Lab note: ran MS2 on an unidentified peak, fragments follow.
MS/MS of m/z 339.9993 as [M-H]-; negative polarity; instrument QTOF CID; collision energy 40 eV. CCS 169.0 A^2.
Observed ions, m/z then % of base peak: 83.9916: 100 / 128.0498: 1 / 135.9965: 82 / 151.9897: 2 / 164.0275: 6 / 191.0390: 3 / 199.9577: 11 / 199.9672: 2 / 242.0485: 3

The [M-H]- assignment implies a neutral mass of 339.9993 + 1.0073 = 341.0066 Da.
Only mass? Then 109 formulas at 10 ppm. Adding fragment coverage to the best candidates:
C8H9F2N5O4S2 +0.5 ppm, 100%
C9H13FN3O4PS2 -1.0 ppm, 100%
C10H13ClFN3O3S2 -1.5 ppm, 100%
C13H12ClN3O2S2 +1.8 ppm, 100%
C12H12N3O3PS2 +2.4 ppm, 100%
Equal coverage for C13H12ClN3O2S2 and C8H9F2N5O4S2 in the MS/MS; the formula we report is C13H12ClN3O2S2 (+1.8 ppm, RDBE 9).
Interpretation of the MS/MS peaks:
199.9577 C7H3ClNO2S-, loss of C6H8N2S
135.9965 C7H3ClN-, loss of C6H8N2O2S2
83.9916 C3H2NS-, loss of C10H9ClN2O2S
So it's CCC(NS(=O)(=O)c1cc(Cl)ccc1C#N)c1nccs1, which fits C13H12ClN3O2S2.
